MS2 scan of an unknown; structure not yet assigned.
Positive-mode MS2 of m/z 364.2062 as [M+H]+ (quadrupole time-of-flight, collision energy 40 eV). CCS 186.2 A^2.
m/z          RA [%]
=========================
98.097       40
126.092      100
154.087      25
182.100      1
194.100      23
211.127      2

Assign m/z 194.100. C11H16NS+. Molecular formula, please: C19H29N3O2S. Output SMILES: O=C(CN1CCCCCC1=O)NCCc1nc(C2CCCCC2)cs1.
